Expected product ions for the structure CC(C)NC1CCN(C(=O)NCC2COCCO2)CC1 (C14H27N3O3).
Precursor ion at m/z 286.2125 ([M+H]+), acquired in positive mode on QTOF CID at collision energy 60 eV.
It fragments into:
- large [30-100%]: 84.0812 [C5H10N+]; 99.0560 [C4H7N2O+]
- medium [5-30%]: 82.0653 [C5H8N+]; 99.0442 [C5H7O2+]; 127.0875 [C6H11N2O+]; 141.1026 [C7H13N2O+]
- small [0-5%]: 80.0502 [C5H6N+]; 81.0333 [C5H5O+]; 82.0287 [C4H4NO+]; 124.1108 [C8H14N+]
